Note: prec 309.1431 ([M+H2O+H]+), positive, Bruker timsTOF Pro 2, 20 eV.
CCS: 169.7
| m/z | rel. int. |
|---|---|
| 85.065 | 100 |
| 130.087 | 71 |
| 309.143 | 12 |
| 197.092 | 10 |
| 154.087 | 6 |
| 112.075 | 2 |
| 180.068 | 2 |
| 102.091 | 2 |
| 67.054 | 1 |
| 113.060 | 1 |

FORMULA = C15H18N2O4
GROUPS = methoxy; benzene ring
SMILES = COc1ccc(-c2noc(C3CCCCO3)n2)cc1OC
